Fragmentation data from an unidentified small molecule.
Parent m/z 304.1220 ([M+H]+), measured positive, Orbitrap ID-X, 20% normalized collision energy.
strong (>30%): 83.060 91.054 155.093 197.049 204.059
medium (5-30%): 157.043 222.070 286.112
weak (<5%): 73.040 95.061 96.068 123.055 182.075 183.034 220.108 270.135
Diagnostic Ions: 91.054 = benzyl/tropylium
Formula: C14H17N5OS
Smiles: Cc1ccn(CC(=O)NNC(=S)NCc2ccccc2)n1
